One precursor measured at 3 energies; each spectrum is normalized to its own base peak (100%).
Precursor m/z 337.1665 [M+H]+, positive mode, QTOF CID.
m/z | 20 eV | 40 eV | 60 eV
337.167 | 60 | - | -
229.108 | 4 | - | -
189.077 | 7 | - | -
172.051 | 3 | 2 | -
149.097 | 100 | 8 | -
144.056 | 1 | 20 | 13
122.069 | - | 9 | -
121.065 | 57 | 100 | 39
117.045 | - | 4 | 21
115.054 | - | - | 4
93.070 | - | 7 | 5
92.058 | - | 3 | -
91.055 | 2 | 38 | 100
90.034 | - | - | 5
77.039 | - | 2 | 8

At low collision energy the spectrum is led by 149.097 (C10H13O+); at high energy, 91.055 (C7H7+) takes over.
{"fragments": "149.097 C10H13O+, 144.056 C8H6N3+, 121.065 C8H9O+, 117.045 C7H5N2+, 91.055 C7H7+", "formula": "C19H20N4O2", "smiles": "COc1ccccc1C(C)CNC(=O)c1cccc(-n2cccn2)n1"}
